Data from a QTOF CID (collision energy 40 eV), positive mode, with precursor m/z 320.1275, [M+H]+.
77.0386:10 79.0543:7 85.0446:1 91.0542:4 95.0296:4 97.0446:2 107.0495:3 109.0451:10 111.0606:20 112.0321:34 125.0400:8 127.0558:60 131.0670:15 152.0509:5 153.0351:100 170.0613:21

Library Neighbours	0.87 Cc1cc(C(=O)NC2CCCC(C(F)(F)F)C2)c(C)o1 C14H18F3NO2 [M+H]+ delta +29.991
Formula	C15H17F4NO2
Diagnostic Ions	109.0451 = fluorobenzyl, 77.0386 = phenyl
Smiles	COc1ccc(C(=O)NC2CCCC(C(F)(F)F)C2)cc1F
Name	3-fluoro-4-methoxy-N-[3-(trifluoromethyl)cyclohexyl]benzamide
